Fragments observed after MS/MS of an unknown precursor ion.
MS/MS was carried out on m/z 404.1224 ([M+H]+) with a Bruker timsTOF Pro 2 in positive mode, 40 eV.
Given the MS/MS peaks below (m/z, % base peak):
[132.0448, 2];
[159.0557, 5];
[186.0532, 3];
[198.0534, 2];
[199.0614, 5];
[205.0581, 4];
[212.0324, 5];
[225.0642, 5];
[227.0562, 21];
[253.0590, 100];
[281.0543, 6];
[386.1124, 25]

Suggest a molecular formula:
C20H16F3N3O3
Molecular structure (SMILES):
COc1ccccc1NC(=O)c1nn(-c2ccccc2C(F)(F)F)c(C)cc1=O
